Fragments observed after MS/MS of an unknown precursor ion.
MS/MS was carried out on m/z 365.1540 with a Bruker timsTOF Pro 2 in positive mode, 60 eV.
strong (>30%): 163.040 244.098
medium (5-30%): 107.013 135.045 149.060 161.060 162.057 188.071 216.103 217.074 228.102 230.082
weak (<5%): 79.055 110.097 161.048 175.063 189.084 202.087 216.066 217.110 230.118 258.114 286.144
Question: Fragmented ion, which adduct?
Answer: [M+H]+
Question: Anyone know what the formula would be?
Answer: C18H24N2O4S
Question: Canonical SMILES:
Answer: CN=S1(=O)CCCC2(CCCN2C(=O)c2ccc3c(c2)OCCO3)C1
